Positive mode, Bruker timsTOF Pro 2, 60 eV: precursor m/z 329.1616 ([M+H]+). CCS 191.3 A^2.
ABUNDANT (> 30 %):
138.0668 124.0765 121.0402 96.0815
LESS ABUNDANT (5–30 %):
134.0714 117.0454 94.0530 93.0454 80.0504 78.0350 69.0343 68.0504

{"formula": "C17H20N4O3", "smiles": "O=C(NC1CC(=O)N(C2CC2)C1)c1ccnc(NC(=O)C2CC2)c1"}
